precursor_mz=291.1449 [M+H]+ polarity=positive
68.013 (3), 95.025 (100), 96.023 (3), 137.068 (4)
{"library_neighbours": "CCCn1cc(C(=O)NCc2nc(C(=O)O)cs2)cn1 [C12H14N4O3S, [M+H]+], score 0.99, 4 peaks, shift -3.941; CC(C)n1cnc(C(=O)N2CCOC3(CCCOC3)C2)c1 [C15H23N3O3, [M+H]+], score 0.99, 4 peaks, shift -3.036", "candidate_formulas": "C14H18N4O3 (-0.9 ppm), C9H18F4N4O2 (+3.6 ppm), C10H14N10O (+8.3 ppm), C14H23FO3S (+8.4 ppm); 20 CHNOPSFCl formulas within 10 ppm", "formula": "C14H18N4O3", "groups": "amide; imide; pyrazole", "smiles": "c1(C(=O)N(C2CC2)C2CC(=O)NC2=O)cnn(CCC)c1", "instrument": "Bruker timsTOF Pro 2", "collision_energy": "60 eV", "ccs": "166.7"}
